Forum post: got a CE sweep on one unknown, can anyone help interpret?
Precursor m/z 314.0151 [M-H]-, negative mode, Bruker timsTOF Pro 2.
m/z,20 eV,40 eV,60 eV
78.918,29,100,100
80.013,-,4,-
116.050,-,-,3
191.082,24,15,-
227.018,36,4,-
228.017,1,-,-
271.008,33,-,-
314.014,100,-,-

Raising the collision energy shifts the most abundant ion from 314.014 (C11H13BrN3O3-) to 78.918 (Br-).
FRAGMENTS: 78.918 Br-
FORMULA: C11H14BrN3O3
SMILES: CC1CC1CNC(=O)Cn1cc(Br)c(=O)[nH]c1=O
